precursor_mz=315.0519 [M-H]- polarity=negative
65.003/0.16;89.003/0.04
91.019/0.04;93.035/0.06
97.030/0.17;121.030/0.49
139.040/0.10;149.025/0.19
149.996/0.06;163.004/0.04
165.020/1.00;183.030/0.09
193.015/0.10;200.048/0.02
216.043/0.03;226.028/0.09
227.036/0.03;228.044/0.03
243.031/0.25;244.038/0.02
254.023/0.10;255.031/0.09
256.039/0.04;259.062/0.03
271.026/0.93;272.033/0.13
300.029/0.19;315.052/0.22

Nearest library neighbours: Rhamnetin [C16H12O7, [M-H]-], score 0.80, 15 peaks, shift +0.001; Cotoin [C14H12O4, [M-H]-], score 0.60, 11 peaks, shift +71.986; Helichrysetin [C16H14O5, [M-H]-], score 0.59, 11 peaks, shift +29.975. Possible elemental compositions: C16H12O7 (+2.8 ppm), C11H14Cl2N6O (-4.5 ppm), C12H17ClF3O2P (-4.8 ppm); 40 CHNOPSFCl formulas within 5 ppm. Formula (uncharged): C16H12O7. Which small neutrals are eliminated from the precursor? CH3 (a methyl radical) to 300.029. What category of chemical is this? Phenylpropanoids and polyketides > Flavonoids. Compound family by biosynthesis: Shikimates and Phenylpropanoids / Flavonoids. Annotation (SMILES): COc1cc(O)cc2oc(-c3ccc(O)c(O)c3)c(O)c(=O)c12. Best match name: Azaleatin. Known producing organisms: Rhododendron luteum, Rhododendron dauricum, Carya illinoinensis, Rhododendron zoelleri, among others. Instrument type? Orbitrap ID-X. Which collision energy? NCE 45%.
